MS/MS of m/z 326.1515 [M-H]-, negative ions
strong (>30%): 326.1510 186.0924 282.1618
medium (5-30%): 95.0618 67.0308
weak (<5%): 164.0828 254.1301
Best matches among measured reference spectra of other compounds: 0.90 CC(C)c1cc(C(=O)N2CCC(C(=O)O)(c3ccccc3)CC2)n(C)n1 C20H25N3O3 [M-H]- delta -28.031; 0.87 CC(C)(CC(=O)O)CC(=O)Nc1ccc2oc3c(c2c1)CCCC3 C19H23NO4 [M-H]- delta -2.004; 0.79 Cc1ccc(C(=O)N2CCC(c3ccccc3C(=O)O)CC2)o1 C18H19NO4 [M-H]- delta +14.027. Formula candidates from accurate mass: C18H21N3O3 (+1.5 ppm), C9H26N7O2PS (-5.7 ppm), C10H26ClN7OS (-6.2 ppm); 36 CHNOPSFCl formulas within 10 ppm. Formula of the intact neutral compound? C18H21N3O3. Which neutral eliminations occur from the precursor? CO2 (carbon dioxide) to 282.1618. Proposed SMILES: C1CN(C(=O)c2ccnn2CC)CCC1c1ccccc1C(=O)O. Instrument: Bruker timsTOF Pro 2. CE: 20 eV. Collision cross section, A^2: 181.8.
